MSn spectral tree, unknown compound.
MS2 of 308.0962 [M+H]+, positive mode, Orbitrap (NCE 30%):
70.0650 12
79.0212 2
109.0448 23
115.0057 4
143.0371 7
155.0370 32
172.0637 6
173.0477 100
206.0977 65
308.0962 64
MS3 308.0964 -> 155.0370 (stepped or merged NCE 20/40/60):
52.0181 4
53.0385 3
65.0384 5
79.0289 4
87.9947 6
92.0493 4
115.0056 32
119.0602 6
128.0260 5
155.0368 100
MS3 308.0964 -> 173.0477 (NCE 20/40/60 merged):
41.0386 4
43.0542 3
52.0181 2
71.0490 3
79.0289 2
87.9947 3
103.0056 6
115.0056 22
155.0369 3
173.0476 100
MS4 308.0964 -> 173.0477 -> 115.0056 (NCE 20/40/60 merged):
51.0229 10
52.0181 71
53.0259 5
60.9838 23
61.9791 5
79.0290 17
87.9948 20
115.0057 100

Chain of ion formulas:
C15H16ClFN3O+ -(C8H8FNO)-> C7H8ClN2+
Formula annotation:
C15H15ClFN3O
Compound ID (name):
1-{3-[(4-chloro-1H-pyrazol-1-yl)methyl]azetidin-1-yl}-2-(4-fluorophenyl)ethan-1-one
Identify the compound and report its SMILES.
O=C(Cc1ccc(F)cc1)N1CC(Cn2cc(Cl)cn2)C1
